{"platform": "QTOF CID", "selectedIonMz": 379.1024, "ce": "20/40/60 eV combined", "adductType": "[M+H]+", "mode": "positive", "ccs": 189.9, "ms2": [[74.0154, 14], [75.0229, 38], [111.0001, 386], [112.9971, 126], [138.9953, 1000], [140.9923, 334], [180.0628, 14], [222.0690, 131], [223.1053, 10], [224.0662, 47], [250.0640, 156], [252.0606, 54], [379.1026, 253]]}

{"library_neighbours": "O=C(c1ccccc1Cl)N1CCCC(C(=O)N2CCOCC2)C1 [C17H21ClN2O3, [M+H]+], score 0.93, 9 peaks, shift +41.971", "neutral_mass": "378.0947", "candidate_formulas": "C19H17ClF2N2O2 (+1.2 ppm), C12H25ClFN2O4PS (+1.6 ppm), C9H15ClF4N8O2 (+2.3 ppm); 156 CHNOPSFCl formulas within 10 ppm", "formula": "C19H17ClF2N2O2", "smiles": "N(C(=O)C1CCCN(C(=O)c2ccc(Cl)cc2)C1)c1cc(F)ccc1F", "name": "1-(4-chlorobenzoyl)-N-(2,5-difluorophenyl)piperidine-3-carboxamide"}
